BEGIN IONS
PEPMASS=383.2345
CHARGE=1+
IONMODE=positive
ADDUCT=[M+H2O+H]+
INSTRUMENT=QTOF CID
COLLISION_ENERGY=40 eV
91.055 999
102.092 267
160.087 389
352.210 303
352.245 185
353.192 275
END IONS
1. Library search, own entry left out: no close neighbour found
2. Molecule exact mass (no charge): 364.2151
3. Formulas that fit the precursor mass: C23H28N2O2 (+4.3 ppm), C12H28N8O5 (-4.4 ppm), C16H33FN4S2 (+9.9 ppm); 35 CHNOPSFCl formulas within 10 ppm
4. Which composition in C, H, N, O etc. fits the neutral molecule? C23H28N2O2
5. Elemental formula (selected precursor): C23H31N2O3+
6. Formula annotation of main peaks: 91.055 C7H7+
7. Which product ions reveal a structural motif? 91.055 = benzyl/tropylium
8. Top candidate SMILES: CN1CC(CN(C)C(=O)C2CC2c2ccc(OCc3ccccc3)cc2)C1
9. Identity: 2-[4-(benzyloxy)phenyl]-N-methyl-N-[(1-methylazetidin-3-yl)methyl]cyclopropane-1-carboxamide
